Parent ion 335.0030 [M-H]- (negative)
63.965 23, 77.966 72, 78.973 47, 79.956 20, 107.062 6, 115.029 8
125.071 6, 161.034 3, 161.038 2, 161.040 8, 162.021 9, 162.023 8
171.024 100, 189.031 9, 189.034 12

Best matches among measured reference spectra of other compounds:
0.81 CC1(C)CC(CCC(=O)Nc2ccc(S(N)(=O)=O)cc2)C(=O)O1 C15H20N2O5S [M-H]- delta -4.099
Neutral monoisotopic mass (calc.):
336.0102
Which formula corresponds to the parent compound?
C12H14Cl2N2O3S
Fragment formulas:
189.034 C6H9N2O3S-; 171.024 C6H7N2O2S-; 162.023 C5H8NO3S-; 161.040 C5H9N2O2S-; 107.062 C6H7N2-; 79.956 O3S-; 78.973 HNO2S-; 77.966 NO2S-
Give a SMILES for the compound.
NC(=O)C1(NS(=O)(=O)c2c(Cl)cccc2Cl)CCCC1
Assigned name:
1-(2,6-dichlorobenzenesulfonamido)cyclopentane-1-carboxamide
Instrument:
Bruker timsTOF Pro 2
Energy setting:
60 eV
CCS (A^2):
164.7
